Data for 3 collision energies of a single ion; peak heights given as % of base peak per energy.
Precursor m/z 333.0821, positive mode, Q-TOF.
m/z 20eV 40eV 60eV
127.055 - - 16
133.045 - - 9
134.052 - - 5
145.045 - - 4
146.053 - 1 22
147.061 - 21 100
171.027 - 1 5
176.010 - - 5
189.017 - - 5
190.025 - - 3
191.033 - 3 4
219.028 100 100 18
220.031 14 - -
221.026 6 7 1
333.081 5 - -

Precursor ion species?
[M+H]+
Elemental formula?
C15H13FN4O2S
Give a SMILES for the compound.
Cc1sc(C(=O)NCc2n[nH]c(=O)[nH]2)cc1-c1ccc(F)cc1
